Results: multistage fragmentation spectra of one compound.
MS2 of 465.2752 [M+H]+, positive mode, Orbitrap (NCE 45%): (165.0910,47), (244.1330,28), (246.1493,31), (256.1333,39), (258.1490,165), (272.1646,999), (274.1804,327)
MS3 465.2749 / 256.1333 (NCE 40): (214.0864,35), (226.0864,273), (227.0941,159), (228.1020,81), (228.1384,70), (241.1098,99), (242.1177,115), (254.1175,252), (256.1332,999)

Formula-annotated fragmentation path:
C28H37N2O4+, minus C12H19NO2 gives C16H18NO2+
FORMULA: C28H36N2O4
NP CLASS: Alkaloids / Tyrosine alkaloids / Isoquinoline alkaloids
SMILES: C(C)C1CN2CCc3cc(OC)c(OC)cc3C2CC1CC1=NCCc2cc(O)c(OC)cc21
NAME: Psychotrine
REPORTED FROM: Alangium salviifolium, Alangium lamarckii, Pogonopus speciosus and others
